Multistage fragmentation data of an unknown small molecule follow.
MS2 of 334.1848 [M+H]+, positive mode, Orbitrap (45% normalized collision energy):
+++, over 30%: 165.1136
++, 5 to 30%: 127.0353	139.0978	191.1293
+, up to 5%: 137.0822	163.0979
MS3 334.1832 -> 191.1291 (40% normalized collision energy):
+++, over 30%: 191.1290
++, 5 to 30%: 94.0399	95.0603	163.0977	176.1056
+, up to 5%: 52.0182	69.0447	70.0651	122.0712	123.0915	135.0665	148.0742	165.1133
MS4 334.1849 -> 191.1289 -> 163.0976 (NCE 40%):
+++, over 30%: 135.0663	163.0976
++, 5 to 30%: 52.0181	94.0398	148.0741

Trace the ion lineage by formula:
C17H22F2N5+ -(C7H7F2N)-> C10H15N4+ -(C2H4)-> C8H11N4+
Formula	C17H21F2N5
Smiles	CCNc1ccnc(N2CCN(Cc3ccc(F)c(F)c3)CC2)n1
Name	2-{4-[(3,4-difluorophenyl)methyl]piperazin-1-yl}-N-ethylpyrimidin-4-amine
